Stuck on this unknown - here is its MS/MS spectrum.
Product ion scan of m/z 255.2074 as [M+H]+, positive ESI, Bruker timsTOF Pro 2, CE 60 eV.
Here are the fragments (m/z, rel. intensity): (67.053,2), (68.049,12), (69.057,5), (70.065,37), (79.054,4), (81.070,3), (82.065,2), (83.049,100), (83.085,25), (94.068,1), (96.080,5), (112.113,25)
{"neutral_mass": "254.1994", "precursor_ion": "C14H27N2O2+", "fragments": "112.113 C7H14N+, 83.085 C6H11+, 83.049 C5H7O+, 70.065 C4H8N+, 68.049 C4H6N+", "formula": "C14H26N2O2", "rdbe": "3", "groups": "amide, secondary amine, piperidine", "smiles": "CC1(C)CNCCC1NC(=O)CC1CCOCC1", "name": "N-(3,3-dimethylpiperidin-4-yl)-2-(oxan-4-yl)acetamide"}
